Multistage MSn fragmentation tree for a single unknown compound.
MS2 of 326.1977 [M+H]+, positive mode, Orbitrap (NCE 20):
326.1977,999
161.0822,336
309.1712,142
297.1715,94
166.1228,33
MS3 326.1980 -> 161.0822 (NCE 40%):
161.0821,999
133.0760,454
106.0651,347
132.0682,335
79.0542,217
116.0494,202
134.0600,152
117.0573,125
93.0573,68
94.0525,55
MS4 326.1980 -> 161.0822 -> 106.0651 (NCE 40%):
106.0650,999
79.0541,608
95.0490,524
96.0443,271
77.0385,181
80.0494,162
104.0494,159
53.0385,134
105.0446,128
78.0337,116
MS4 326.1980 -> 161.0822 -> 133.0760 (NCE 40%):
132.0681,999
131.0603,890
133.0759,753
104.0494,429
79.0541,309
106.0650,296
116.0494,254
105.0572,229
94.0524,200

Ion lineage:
C18H24N5O+ -(C10H15NO)-> C8H9N4+ -(CHN3)-> C7H8N+
C18H24N5O+ -(C10H15NO)-> C8H9N4+ -(N2)-> C8H9N2+
Deduce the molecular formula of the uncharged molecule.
C18H23N5O
What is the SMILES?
O=C(CC1CNC2CCCCC12)Nc1cncc(-c2ccn[nH]2)c1
